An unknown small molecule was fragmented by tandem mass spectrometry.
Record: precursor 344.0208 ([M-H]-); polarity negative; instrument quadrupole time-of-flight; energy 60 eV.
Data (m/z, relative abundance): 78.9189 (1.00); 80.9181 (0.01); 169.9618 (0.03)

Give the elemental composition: C16H13BrFN3
Title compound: 4-bromo-N-{[3-(4-fluorophenyl)-1H-pyrazol-4-yl]methyl}aniline
Identify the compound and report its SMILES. Fc1ccc(-c2n[nH]cc2CNc2ccc(Br)cc2)cc1
